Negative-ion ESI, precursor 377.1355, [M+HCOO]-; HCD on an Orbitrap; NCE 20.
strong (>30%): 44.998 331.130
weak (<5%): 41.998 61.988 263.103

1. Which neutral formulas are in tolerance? C17H20N2O5 (+0.2 ppm), C23H18F2 (-1.1 ppm), C8H22F2N8S2 (-1.2 ppm), C10H17FN8O4 (+4.9 ppm); 31 CHNOPSFCl formulas within 5 ppm
2. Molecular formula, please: C17H20N2O5
3. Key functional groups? amide, methoxy, benzene ring, furan
4. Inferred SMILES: COc1cc(OC)cc(C(=O)NCCCNC(=O)c2ccco2)c1
